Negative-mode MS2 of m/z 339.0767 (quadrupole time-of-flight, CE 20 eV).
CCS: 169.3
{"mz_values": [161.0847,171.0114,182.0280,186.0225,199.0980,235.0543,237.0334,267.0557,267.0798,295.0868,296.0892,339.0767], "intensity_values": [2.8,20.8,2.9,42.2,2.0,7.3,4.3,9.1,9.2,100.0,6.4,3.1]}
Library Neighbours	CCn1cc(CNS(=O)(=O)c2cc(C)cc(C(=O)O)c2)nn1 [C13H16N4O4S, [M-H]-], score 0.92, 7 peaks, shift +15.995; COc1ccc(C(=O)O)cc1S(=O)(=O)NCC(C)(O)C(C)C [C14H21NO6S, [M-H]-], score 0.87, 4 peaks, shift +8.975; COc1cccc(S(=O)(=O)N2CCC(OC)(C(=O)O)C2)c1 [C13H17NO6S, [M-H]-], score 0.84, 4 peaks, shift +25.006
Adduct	[M-H]-
Neutral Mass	340.0841
Formula	C13H16N4O5S
Fragments	295.0868 C12H15N4O3S-, 267.0557 C10H11N4O3S-, 186.0225 C7H8NO3S-, 171.0114 C7H7O3S-
Neutral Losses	CO2 (carbon dioxide) to 295.0868
Smiles	CCn1cc(CNS(=O)(=O)c2ccc(OC)c(C(=O)O)c2)nn1
